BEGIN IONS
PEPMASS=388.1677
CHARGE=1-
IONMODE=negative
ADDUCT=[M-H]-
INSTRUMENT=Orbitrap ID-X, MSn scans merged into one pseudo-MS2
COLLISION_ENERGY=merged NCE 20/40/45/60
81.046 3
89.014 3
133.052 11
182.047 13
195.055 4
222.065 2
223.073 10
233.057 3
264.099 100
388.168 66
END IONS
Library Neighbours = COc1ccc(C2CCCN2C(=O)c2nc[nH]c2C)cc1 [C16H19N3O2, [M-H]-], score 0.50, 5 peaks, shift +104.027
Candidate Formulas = C15H25ClFN7O2 (+1.9 ppm), C22H28ClNO3 (-2.0 ppm), C21H20FN7 (-3.7 ppm); 50 CHNOPSFCl formulas within 5 ppm
Formula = C21H20FN7
Smiles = CC(Nc1cc(-c2cnn(C)c2)cc(Nc2cnccn2)n1)c1ccc(F)cc1
Name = ilginatinib
